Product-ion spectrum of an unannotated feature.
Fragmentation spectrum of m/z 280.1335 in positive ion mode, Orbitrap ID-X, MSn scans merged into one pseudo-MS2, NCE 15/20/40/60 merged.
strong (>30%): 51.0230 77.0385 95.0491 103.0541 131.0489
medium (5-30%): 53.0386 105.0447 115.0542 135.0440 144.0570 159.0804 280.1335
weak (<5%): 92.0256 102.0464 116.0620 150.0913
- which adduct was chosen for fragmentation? [M+H-H2O]+
- Exact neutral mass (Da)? 297.1365
- What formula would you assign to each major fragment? 131.0489 C9H7O+, 103.0541 C8H7+, 77.0385 C6H5+
- Determine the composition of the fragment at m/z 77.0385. C6H5+
- Loss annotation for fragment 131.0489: C9H11NO
- Key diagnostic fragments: 77.0385 = phenyl
- Anyone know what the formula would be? C18H19NO3
- Class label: Cinnamic acids and derivatives / Cinnamic acid amides
- Substructures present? amide; alcohol; methoxy; benzene ring
- Name: (-)-aegeline
- Identify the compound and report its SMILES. COc1ccc(C(O)CNC(=O)C=Cc2ccccc2)cc1
